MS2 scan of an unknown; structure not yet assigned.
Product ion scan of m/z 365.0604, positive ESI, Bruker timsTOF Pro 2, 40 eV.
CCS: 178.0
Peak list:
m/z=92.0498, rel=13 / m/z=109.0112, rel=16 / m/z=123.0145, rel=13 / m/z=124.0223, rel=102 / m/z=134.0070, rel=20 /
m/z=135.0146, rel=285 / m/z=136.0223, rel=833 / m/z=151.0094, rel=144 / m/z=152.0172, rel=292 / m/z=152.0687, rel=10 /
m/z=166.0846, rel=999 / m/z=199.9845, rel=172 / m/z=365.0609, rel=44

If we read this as [M+H]+, the neutral should be 365.0604 - 1.0073 = 364.0531 Da.
Formula: C14H15F3N2O2S2, +1.2 ppm, RDBE 7 (one of 158 candidates at 10 ppm).
Top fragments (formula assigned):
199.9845 C7H6NO2S2+, loss of C7H10F3N
166.0846 C7H11F3N+, loss of C7H5NO2S2
Product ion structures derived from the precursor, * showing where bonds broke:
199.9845 *S(=O)(=O)c1cnc2ccsc2c1
166.0846 *N1CCCC(C(F)(F)F)C1C
Spectrum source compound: CC1C(C(F)(F)F)CCCN1S(=O)(=O)c1cnc2ccsc2c1, C14H15F3N2O2S2.
